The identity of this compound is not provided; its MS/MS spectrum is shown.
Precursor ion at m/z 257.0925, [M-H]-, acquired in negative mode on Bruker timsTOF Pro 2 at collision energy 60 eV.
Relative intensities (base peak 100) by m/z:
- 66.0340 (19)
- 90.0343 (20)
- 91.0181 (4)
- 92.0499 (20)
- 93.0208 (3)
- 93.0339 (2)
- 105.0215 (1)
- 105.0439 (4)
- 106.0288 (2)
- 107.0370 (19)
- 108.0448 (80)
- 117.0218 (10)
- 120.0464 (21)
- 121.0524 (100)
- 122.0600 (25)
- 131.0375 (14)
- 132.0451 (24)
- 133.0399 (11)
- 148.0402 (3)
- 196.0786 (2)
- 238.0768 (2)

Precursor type [M-H]-; M(neutral) = 257.0925 + 1.0073 = 258.0998 Da.
Candidates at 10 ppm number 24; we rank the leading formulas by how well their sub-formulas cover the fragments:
C14H14N2O3 -2.6 ppm, 100%
C11H15FN2O4 -7.0 ppm, 100%
C7H11FN8O2 +3.4 ppm, 99%
C10H10N8O +7.8 ppm, 98%
Coverage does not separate C14H14N2O3 from C11H15FN2O4; the formula is C14H14N2O3 (-2.6 ppm, RDBE 9).
Product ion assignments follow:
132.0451 C8H6NO-, loss of C6H7NO2
122.0600 C7H8NO-, loss of C7H5NO2
121.0524 C7H7NO-, loss of C7H6NO2
120.0464 C7H6NO-, loss of C7H7NO2
108.0448 C6H6NO-, loss of C8H7NO2
Candidate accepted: Cc1ccc(C(=O)Nc2ccc(O)cc2C)c(=O)[nH]1, C14H14N2O3.
